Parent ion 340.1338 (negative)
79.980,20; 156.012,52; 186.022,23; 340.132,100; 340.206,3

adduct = [M-H]-
formula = C15H23N3O4S
fragments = 79.980 H2NO2S-
class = Benzenesulfonamides
smiles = CCN1CCCC1CNC(=O)c1cc(S(N)(=O)=O)ccc1OC
name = Levosulpiride
instrument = Orbitrap ID-X
collision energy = NCE 20
